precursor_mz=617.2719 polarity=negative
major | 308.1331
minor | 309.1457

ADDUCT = [2M-H]-
FORMULA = C16H23NO3S
FRAGMENTS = 308.1331 C16H22NO3S-
INSTRUMENT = Bruker timsTOF Pro 2
COLLISION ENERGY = 20 eV
CCS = 247.4
